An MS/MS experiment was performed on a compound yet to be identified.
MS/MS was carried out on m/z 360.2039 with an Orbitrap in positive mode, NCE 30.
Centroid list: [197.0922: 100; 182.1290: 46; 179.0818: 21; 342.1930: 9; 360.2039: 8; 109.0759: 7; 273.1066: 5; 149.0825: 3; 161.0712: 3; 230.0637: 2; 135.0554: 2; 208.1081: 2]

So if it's [M+H]+, the molecule itself is 360.2039 - 1.0073 = 359.1966 Da.
20 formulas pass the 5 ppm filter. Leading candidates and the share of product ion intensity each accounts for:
C15H26FN5O4 -0.7 ppm, 90%
C16H30N3O4P -2.1 ppm, 89%
C18H25N5O3 +2.5 ppm, 96%
C17H30ClN3O3 -2.6 ppm, 77%
Fragment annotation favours C18H25N5O3, with a +2.5 ppm error and RDBE of 9.
Consistent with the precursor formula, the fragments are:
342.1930 C18H24N5O2+, loss of water (H2O)
182.1290 C9H16N3O+, loss of C9H10N2O2
179.0818 C9H11N2O2+, loss of C9H15N3O
161.0712 C9H9N2O+, loss of C9H17N3O2
109.0759 C6H9N2+, loss of C12H17N3O3
Formula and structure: C18H25N5O3; Cc1noc(C2(C)CCN(C(=O)c3n[nH]c4c3CC(C)OC4C)CC2)n1
